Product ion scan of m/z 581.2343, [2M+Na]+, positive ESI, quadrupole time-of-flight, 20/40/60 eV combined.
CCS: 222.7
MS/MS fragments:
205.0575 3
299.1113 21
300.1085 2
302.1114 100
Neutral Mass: 279.1219
Formula: C13H17N3O4
Fragments: 302.1114 C13H17N3NaO4+
